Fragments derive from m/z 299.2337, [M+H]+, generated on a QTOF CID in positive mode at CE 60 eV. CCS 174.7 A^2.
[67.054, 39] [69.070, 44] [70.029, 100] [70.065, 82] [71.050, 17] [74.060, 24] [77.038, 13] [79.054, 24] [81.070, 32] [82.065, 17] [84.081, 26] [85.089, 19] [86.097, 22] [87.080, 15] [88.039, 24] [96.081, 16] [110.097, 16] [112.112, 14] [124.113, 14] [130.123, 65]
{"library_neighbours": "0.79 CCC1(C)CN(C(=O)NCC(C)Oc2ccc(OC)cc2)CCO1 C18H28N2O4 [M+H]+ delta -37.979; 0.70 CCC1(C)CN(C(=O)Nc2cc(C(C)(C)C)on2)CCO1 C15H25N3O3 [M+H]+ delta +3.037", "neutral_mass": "298.2256", "candidate_formulas": "C16H30N2O3 (+2.6 ppm), C16H30F4 (-6.5 ppm), C11H28F2N6O (-9.5 ppm); 5 CHNOPSFCl formulas within 10 ppm", "formula": "C16H30N2O3", "smiles": "CCC1(C)CN(C(=O)NCCCC2CCCCO2)CCO1"}
